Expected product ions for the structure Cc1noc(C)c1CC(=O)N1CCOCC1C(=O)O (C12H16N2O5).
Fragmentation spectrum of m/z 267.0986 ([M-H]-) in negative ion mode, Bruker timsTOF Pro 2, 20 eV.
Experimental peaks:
267.099 = 5 | 164.071 = 3 | 154.051 = 35 | 130.052 = 100 | 113.025 = 15 | 95.014 = 5 | 69.036 = 3
Ion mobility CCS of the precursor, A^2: 161.2
